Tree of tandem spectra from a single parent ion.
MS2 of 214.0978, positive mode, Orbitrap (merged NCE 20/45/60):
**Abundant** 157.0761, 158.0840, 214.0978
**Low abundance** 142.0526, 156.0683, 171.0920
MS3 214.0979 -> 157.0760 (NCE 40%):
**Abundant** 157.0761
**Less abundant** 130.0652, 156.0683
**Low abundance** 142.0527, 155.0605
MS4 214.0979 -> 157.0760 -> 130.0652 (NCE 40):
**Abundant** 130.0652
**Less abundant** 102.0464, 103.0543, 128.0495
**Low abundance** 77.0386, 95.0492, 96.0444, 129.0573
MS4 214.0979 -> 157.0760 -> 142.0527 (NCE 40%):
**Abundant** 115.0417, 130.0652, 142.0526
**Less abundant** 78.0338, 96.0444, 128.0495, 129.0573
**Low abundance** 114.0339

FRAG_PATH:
C12H12N3O+ -(C2H3NO)-> C10H9N2+ -(CHN)-> C9H8N+
C12H12N3O+ -(C2H3NO)-> C10H9N2+ -(CH3)-> C9H6N2+
Precursor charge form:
[M+H]+
Suggest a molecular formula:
C12H11N3O
What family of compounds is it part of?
Pyrrolopyridines
2D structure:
O=C1NCCc2[nH]c(-c3ccncc3)cc21
